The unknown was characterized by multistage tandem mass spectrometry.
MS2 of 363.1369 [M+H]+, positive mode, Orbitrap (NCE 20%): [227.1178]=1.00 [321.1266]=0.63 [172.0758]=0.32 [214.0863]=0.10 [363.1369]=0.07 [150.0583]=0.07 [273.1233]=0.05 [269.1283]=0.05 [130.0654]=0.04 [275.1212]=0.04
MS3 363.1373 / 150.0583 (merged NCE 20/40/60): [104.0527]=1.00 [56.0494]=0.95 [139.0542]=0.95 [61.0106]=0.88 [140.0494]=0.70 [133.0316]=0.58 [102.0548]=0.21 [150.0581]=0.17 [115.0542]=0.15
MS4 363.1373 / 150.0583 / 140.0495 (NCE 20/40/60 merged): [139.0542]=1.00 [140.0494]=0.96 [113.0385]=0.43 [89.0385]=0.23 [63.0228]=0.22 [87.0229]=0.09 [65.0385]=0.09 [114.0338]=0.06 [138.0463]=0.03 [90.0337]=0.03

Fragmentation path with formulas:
C18H23N2O4S+, minus C13H11NO2 gives C5H12NO2S+
Formula	C18H22N2O4S
Smiles	CSCCC(NC(=O)CCn1cc(C(C)=O)c2ccccc21)C(=O)O
